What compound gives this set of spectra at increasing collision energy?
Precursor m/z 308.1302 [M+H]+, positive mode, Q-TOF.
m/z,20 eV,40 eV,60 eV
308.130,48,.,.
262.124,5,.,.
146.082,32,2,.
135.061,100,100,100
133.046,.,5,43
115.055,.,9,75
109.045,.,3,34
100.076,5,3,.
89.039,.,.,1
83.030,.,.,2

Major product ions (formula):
146.082 C6H12NO3+; 135.061 C9H8F+; 133.046 C9H6F+; 115.055 C9H7+; 109.045 C7H6F+
Provide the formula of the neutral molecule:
C16H18FNO4
What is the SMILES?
CC1CN(C(=O)C2CCc3cc(F)ccc32)CC(C(=O)O)O1
